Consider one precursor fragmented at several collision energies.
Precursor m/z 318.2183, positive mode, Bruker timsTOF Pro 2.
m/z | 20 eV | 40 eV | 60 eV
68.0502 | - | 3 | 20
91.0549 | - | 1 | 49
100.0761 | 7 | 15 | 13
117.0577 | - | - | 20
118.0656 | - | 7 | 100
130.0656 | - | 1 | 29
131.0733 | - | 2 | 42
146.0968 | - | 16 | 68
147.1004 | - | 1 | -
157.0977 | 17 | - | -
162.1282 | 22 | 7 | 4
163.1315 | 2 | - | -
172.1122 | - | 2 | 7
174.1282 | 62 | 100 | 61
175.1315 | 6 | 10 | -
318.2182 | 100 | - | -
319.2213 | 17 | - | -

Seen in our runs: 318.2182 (C18H28N3O2+) tops the low-energy scan, 118.0656 (C8H8N+) tops the high-energy scan.
What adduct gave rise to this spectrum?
[M+H]+
Top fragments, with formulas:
174.1282 C12H16N+, 162.1282 C11H16N+, 157.0977 C7H13N2O2+, 146.0968 C10H12N+, 131.0733 C9H9N+, 130.0656 C9H8N+, 118.0656 C8H8N+, 117.0577 C8H7N+
Write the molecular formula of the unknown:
C18H27N3O2
In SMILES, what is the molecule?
COC1CNC(C(=O)NCc2ccccc2N2CCCCC2)C1
